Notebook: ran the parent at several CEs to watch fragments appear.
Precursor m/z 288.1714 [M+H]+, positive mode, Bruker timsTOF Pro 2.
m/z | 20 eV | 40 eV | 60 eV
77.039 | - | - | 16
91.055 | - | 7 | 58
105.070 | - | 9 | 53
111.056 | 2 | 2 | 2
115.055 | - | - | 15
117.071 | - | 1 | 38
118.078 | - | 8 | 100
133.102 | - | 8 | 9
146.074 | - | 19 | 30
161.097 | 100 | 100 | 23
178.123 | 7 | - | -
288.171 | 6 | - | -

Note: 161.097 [C11H13O+] is the top peak at low CE, replaced by 118.078 [C9H10+] once the energy is high.
fragments: 161.097 C11H13O+; 118.078 C9H10+; 117.071 C9H9+; 115.055 C9H7+; 77.039 C6H5+
formula: C16H21N3O2
smiles: Cc1noc(CCNC(=O)c2ccc(C(C)(C)C)cc2)n1
